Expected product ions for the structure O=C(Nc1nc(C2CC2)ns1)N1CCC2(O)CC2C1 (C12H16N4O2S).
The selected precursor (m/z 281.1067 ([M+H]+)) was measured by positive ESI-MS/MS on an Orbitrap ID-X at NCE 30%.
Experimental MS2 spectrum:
69.0334 8
70.0286 10
75.0011 4
85.0647 9
98.0236 14
98.0600 3
100.0215 9
114.0913 13
116.0342 3
142.0433 100
168.0226 83
197.0490 23
214.0646 2
281.1067 14
